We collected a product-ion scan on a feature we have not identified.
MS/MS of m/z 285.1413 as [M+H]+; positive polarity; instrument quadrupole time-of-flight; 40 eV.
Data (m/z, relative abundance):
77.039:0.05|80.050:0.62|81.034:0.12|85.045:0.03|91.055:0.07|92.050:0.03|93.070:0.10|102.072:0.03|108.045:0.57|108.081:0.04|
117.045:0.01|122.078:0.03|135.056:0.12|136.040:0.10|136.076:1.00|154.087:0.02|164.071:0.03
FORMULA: C14H18F2N2O2
SMILES: c1ccc(OCC)nc1CC(=O)NC1CCCC1(F)F
NAME: N-(2,2-difluorocyclopentyl)-2-(6-ethoxypyridin-2-yl)acetamide
